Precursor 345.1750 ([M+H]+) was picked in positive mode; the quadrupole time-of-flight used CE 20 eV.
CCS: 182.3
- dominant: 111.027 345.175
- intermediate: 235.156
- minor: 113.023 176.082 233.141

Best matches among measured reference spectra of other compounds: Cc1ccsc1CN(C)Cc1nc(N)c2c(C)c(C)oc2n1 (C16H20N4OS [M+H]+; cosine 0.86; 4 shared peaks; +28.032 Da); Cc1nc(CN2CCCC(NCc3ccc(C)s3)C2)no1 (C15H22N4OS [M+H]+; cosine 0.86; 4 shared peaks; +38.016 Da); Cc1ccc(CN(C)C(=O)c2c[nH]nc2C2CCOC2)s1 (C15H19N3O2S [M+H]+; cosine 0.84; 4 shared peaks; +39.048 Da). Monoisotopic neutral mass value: 344.1671. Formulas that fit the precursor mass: C15H25FN4O2S (-1.5 ppm), C13H28O10 (-1.5 ppm), C18H24N4OS (+1.9 ppm), C10H20F4N8O (-5.5 ppm), C22H26ClF (-8.7 ppm); 49 CHNOPSFCl formulas within 10 ppm. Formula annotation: C18H24N4OS. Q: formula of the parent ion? C18H25N4OS+. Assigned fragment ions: 235.156 C12H19N4O+; 176.082 C9H10N3O+; 111.027 C6H7S+. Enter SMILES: Cc1ccsc1CN(C(=O)c1ccc(N2CCCC2)nn1)C(C)C.
